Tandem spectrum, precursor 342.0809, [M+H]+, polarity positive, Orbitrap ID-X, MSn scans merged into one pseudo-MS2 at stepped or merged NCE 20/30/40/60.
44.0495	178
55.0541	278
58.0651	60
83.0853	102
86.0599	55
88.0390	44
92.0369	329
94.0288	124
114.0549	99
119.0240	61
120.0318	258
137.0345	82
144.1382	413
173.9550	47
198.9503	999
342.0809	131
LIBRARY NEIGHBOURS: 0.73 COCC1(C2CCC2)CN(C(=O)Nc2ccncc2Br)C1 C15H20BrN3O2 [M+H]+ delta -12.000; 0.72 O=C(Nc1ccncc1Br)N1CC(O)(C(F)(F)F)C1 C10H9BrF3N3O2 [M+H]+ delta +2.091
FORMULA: C14H20BrN3O2
SMILES: CC(C)CC1COCCN1C(=O)Nc1ccncc1Br
